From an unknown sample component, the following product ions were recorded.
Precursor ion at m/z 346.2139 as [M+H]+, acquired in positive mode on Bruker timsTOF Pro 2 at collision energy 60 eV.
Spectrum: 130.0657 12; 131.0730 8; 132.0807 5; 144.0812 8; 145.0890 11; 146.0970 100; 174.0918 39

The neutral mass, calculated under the [M+H]+ assumption, is 346.2139 - 1.0073 = 345.2066 Da.
27 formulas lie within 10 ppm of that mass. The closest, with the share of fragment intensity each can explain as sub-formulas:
C17H24FN7 -3.2 ppm, 79%
C19H27N3O3 +4.0 ppm, 97%
C9H25F2N9O3 +5.2 ppm, 83%
C14H25F2N7O -6.5 ppm, 68%
C24H27NO -7.7 ppm, 97%
Fragment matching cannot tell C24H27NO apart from C19H27N3O3; the correct formula is C19H27N3O3 (+4.0 ppm, RDBE 8).
How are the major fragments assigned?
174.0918 C11H12NO+, loss of C8H16N2O2
146.0970 C10H12N+, loss of C9H16N2O3
145.0890 C10H11N+, loss of C9H17N2O3
144.0812 C10H10N+, loss of C9H18N2O3
132.0807 C9H10N+, loss of C10H18N2O3
131.0730 C9H9N+, loss of C10H19N2O3
130.0657 C9H8N+, loss of C10H20N2O3
Candidate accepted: CNC(=O)C1(COC)CCCN1Cc1ccc2c(c1)CCC(=O)N2C, C19H27N3O3.
